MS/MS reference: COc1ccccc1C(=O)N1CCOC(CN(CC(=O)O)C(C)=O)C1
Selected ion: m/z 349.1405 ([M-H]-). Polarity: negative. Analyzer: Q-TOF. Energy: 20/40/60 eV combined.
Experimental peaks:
Peak m/z, height, Annotation
349.1405, 100, C17H21N2O6-
317.1129, 6, C16H17N2O5-
307.1309, 95, C15H19N2O5-
247.1100, 2, C13H15N2O3-
194.0820, 7, C10H12NO3-
151.0399, 9, C8H7O3-
137.0243, 14, C7H5O3-
133.0301, 3, C8H5O2-
107.0506, 3, C7H7O-
93.0350, 7, C6H5O-
72.0467, 27, C3H6NO-
